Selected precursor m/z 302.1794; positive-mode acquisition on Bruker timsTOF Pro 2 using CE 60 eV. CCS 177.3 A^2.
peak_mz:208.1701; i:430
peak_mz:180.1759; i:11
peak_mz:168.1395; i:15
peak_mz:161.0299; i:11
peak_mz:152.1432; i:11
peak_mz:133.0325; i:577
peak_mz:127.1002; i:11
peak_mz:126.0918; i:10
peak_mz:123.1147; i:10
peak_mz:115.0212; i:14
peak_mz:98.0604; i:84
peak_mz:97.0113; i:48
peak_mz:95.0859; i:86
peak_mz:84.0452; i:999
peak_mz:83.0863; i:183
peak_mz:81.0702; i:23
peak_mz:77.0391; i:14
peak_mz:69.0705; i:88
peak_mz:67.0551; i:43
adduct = [M+H]+
candidate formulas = C10H22F3N5O2 (-1.4 ppm), C11H26F2N3O2P (-3.1 ppm), C15H27NO3S (+3.2 ppm), C12H23N5O4 (-9.6 ppm); 12 CHNOPSFCl formulas within 10 ppm
formula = C15H27NO3S
fragments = 208.1701 C13H22NO+, 133.0325 C5H9O2S+, 84.0452 C4H6NO+
smiles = CCC1CCC(CNC(=O)CC2CCS(=O)(=O)C2)CC1
